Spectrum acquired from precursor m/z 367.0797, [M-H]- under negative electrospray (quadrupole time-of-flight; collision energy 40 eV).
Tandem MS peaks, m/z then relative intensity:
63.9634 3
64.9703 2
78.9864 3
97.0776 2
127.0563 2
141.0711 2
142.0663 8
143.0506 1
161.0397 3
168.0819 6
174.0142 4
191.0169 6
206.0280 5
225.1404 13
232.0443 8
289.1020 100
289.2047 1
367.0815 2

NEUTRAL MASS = 368.0864
PRECURSOR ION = C16H19N2O4S2-
FRAGMENTS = 289.1020 C15H17N2O2S-; 232.0443 C12H10NO2S-; 206.0280 C10H8NO2S-; 174.0142 C10H6OS-
FORMULA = C16H20N2O4S2
RDBE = 8
GROUPS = sulfonamide, benzene ring, piperidine
SMILES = CS(=O)(=O)N1CCC(NS(=O)(=O)c2ccc3ccccc3c2)CC1
